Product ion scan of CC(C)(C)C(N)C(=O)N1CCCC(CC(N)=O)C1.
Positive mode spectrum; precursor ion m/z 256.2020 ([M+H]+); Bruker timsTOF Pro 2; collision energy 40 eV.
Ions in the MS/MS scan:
126.092;100
86.097;36
143.118;25
83.050;8
69.070;4
Collision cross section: 157.7
